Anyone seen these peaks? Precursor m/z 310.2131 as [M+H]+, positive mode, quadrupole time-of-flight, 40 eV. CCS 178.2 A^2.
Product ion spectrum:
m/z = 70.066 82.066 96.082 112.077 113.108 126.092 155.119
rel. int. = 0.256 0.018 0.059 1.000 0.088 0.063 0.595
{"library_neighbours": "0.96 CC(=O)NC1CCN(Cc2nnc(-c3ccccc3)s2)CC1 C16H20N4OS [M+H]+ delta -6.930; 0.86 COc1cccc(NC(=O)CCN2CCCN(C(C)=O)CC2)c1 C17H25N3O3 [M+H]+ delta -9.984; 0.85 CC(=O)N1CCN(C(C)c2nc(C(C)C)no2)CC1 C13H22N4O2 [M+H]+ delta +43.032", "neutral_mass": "309.2052", "formula": "C16H27N3O3", "smiles": "CC(=O)NC1CCN(CC(=O)N2CCOCC2C2CC2)CC1"}
